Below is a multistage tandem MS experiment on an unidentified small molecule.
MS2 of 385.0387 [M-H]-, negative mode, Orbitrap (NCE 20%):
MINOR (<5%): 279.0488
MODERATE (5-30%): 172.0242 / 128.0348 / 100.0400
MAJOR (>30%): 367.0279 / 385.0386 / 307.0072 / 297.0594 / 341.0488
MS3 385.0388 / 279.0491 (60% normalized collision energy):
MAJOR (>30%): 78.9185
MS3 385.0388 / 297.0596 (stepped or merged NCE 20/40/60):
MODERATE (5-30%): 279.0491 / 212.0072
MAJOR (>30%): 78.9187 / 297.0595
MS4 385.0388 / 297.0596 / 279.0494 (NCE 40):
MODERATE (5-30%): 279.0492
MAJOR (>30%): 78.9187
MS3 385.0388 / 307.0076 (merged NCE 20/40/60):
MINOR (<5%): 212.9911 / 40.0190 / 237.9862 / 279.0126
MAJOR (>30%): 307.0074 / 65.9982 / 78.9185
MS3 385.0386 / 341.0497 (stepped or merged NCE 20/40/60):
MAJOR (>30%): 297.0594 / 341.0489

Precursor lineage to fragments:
C15H18BrN2O5-, minus C2H2O5 gives C13H16BrN2-
C15H18BrN2O5-, minus C2O4 gives C13H18BrN2O-, minus H2O gives C13H16BrN2-
C15H18BrN2O5-, minus C2H6O3 gives C13H12BrN2O2-
C15H18BrN2O5-, minus CO2 gives C14H18BrN2O3-
FORMULA: C15H19BrN2O5
SMILES: Cc1cc(C)c(NC(=O)CN(CC(=O)O)CC(=O)O)c(C)c1Br
NAME: Mebrofenin
